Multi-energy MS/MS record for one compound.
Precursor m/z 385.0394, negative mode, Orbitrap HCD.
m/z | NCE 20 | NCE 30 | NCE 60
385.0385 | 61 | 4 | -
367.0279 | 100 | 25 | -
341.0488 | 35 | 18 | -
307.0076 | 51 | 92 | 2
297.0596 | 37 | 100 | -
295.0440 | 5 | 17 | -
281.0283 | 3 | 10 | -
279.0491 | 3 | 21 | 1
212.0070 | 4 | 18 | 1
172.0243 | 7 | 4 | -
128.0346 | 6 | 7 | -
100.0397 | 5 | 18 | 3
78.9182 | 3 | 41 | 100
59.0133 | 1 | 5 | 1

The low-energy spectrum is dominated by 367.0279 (C15H16BrN2O4-), the high-energy spectrum by 78.9182 (Br-).
Adduct	[M-H]-
Fragments	367.0279 C15H16BrN2O4-, 341.0488 C14H18BrN2O3-, 307.0076 C13H12BrN2O2-, 297.0596 C13H18BrN2O-, 295.0440 C13H16BrN2O-, 279.0491 C13H16BrN2-, 212.0070 C9H11BrN-, 100.0397 C4H6NO2-
Formula	C15H19BrN2O5
Smiles	Cc1cc(C)c(NC(=O)CN(CC(=O)O)CC(=O)O)c(C)c1Br
Name	Mebrofenin
